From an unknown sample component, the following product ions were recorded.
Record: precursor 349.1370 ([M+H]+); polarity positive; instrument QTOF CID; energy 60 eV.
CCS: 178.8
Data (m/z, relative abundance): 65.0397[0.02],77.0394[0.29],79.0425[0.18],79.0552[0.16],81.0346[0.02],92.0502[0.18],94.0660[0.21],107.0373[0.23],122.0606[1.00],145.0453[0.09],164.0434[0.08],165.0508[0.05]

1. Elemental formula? C18H18F2N2O3
2. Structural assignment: COc1cccc(CC(=O)N2CC(O)CC2c2ccc(F)c(F)c2)n1
